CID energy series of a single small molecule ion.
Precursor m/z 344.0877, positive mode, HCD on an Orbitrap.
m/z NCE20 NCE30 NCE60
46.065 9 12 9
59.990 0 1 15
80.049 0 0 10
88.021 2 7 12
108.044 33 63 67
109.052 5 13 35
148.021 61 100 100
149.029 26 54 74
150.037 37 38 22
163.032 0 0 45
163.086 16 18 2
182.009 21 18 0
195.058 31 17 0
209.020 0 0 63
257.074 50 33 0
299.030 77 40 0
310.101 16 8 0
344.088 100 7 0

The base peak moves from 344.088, C17H18N3OS2+, at the lowest energy to 148.021, C8H6NS+, at the highest.
Q: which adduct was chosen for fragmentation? [M+H]+. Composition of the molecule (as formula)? C17H17N3OS2. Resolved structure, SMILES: CCNC(=S)Nc1ccc(OCc2nc3ccccc3s2)cc1.
